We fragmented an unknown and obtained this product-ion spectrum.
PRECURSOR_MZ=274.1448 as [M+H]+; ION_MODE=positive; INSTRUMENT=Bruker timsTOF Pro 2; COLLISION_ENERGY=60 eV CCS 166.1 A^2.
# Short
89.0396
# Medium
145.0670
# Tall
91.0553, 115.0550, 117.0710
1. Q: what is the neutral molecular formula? C16H19NO3
2. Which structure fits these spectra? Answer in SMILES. CC1(C(=O)O)CCN(C(=O)c2ccc3c(c2)CCC3)C1
